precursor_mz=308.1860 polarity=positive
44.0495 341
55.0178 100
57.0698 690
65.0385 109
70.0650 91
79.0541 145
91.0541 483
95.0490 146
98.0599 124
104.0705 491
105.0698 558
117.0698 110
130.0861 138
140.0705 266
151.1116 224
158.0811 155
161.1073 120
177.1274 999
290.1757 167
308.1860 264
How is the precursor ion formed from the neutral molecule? [M+H]+. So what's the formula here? C17H25NO4. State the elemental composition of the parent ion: C17H26NO4+. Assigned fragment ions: 177.1274 C12H17O+, 105.0698 C8H9+, 57.0698 C4H9+. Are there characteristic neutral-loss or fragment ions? 57.0698 = butyl cation. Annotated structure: CC(Oc1cccc(C(C)(C)C)c1)C(=O)N(C)CCC(=O)O. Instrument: Orbitrap ID-X, MSn scans merged into one pseudo-MS2. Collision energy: stepped or merged NCE 20/30/40/60.
